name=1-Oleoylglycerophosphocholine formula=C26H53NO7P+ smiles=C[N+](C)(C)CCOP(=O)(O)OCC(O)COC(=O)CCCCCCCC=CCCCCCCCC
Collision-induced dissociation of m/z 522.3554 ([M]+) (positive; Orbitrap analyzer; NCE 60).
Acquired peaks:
mz <- c(184.073, 86.096, 104.107, 124.999, 60.080, 71.073, 114.091, 109.101)
intensity <- c(100, 93, 90, 48, 29, 9, 5, 5)
ann <- c("C5H15NO4P+", "C5H12N+", "C5H14NO+", "C2H6O4P+", "C3H10N+", "C4H9N+", NA, "C8H13+")
